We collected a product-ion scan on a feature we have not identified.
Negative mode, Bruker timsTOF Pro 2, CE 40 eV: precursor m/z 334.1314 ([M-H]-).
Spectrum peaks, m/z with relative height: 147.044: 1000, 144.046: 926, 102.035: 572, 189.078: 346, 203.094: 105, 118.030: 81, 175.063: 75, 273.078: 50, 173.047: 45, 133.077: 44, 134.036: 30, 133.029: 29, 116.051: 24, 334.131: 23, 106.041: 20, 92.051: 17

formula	C18H17N5O2
smiles	N#Cc1ccc(C2CN(Cc3cc(=O)n4nccc4[nH]3)CCO2)cc1
